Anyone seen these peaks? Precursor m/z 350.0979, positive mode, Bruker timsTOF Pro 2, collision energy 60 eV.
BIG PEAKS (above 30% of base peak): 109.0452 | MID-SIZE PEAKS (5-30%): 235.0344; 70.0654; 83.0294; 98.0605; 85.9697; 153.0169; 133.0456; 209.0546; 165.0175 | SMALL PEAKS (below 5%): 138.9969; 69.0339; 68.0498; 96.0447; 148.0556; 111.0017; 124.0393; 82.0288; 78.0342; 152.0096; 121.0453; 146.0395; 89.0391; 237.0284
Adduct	[M+H]+
Formula	C16H16FN3O3S
Rdbe	10
Groups	carboxylic acid; urea; benzene ring; pyrrolidine; thiazole; aryl fluoride
Smiles	N1(C(=O)Nc2ncc(Cc3ccccc3F)s2)CCC(C(=O)O)C1
